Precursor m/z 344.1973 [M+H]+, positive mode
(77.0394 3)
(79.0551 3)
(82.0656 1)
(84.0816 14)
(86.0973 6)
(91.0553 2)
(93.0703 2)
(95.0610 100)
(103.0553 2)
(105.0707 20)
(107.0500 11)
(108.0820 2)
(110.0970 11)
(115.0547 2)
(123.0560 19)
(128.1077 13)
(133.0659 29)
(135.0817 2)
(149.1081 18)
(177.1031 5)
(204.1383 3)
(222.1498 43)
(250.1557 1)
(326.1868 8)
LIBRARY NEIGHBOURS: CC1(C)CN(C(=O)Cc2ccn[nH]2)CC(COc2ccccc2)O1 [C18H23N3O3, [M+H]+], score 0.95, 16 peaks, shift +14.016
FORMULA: C19H25N3O3
FRAGMENTS: 222.1498 C13H20NO2+; 133.0659 C9H9O+; 123.0560 C6H7N2O+; 105.0707 C8H9+; 95.0610 C5H7N2+
SMILES: Cc1cc(CC(=O)N2CC(COc3ccccc3)OC(C)(C)C2)n[nH]1
NAME: 1-[2,2-dimethyl-6-(phenoxymethyl)morpholin-4-yl]-2-(5-methyl-1H-pyrazol-3-yl)ethan-1-one
INSTRUMENT: Bruker timsTOF Pro 2
COLLISION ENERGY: 40 eV
CCS: 189.3
